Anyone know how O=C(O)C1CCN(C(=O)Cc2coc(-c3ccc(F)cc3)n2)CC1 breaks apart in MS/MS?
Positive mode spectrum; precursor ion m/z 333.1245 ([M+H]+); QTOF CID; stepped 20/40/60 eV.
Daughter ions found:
84.0814/62
95.0296/57
101.0391/51
112.0765/126
121.0456/263
123.0247/101
130.0869/111
148.0565/56
156.0661/21
176.0517/59
204.0465/56
212.0927/49
315.1148/31
333.1253/999
